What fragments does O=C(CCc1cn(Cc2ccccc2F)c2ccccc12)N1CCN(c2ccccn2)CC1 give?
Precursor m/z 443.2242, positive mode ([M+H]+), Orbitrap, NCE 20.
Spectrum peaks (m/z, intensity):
productMz=443.2243; y=999
productMz=280.1139; y=42
productMz=238.1030; y=477
productMz=164.1183; y=486
